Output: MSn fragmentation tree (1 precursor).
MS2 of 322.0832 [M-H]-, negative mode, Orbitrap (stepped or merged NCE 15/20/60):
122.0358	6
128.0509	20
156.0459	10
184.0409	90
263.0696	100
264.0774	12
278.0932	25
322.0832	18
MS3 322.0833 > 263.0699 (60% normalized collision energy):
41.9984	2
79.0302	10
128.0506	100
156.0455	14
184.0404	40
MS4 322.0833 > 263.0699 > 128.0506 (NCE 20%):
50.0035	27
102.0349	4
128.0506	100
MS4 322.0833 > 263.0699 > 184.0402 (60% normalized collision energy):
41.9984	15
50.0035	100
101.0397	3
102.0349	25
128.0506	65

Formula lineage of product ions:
C17H12N3O4- -(C2H3O2)-> C15H9N3O2- -(C6H3N2O2)-> C9H6N-
C17H12N3O4- -(C2H3O2)-> C15H9N3O2- -(C4H3N2)-> C11H6NO2-
{"formula": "C17H13N3O4", "smiles": "O=C(O)COc1ccc(NC(=O)c2ccnnc2)c2ccccc12"}
